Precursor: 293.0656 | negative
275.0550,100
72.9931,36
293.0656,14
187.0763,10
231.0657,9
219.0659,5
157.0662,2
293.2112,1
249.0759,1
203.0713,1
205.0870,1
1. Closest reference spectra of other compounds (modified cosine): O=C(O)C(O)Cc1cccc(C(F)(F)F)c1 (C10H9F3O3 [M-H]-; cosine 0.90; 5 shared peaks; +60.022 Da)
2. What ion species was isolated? [M-H]-
3. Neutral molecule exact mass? 294.0740
4. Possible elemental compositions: C13H9F3N4O (+0.1 ppm), C9H15ClN4O5 (-0.8 ppm), C14H14O7 (-3.7 ppm), C10H10F4N4O2 (-3.8 ppm), C16H8F2N4 (+4.0 ppm); 24 CHNOPSFCl formulas within 5 ppm
5. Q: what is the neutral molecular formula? C14H14O7
6. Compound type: Isocoumarins and derivatives
7. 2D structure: COc1cc(OC)c2c(=O)oc(CC(O)C(=O)O)cc2c1
8. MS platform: Orbitrap ID-X
9. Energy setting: NCE 15
